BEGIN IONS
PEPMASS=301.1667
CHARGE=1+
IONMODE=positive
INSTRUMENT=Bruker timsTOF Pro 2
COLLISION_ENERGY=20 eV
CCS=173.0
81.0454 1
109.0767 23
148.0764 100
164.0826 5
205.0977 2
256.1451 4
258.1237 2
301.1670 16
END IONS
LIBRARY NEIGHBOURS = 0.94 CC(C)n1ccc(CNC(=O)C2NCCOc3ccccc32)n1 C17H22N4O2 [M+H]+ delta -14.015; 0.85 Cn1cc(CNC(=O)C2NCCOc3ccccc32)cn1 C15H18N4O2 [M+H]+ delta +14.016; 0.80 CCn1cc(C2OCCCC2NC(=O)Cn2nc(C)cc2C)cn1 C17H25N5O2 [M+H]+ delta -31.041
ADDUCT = [M+H]+
CANDIDATE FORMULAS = C16H20N4O2 (+2.7 ppm), C12H25FO7 (+3.3 ppm), C10H25ClN4O4 (+10.0 ppm); 25 CHNOPSFCl formulas within 10 ppm
FORMULA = C16H20N4O2
NEUTRAL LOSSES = CH3NO (formamide (or NH3 + CO)) to 256.1451
SMILES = CCn1nccc1CNC(=O)C1NCCOc2ccccc21
